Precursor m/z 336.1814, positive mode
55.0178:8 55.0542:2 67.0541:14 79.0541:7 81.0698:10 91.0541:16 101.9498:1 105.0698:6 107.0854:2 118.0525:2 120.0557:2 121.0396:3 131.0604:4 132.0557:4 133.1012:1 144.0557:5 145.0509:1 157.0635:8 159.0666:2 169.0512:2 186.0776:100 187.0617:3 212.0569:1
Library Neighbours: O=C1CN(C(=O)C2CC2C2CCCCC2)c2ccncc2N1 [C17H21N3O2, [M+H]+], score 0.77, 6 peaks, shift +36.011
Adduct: [M+H]+
Formula: C19H21N5O
Smiles: c1cnc(-n2cccn2)c(-c2noc(C3CC3C3CCCCC3)n2)c1
Instrument: Orbitrap ID-X
Collision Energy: 60% (normalized)
